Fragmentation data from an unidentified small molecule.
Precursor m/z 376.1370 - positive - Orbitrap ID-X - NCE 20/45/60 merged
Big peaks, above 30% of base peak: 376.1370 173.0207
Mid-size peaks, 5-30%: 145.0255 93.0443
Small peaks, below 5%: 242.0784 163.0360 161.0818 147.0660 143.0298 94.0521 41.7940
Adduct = [M+H]+
Formula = C18H16F3N5O
Smiles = c1ccc2nnc(N3CCN(C(=O)c4ccc(C(F)(F)F)cc4)CC3)n2c1
Name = 1-{[1,2,4]TRIAZOLO[4,3-A]PYRIDIN-3-YL}-4-[4-(TRIFLUOROMETHYL)BENZOYL]PIPERAZINE
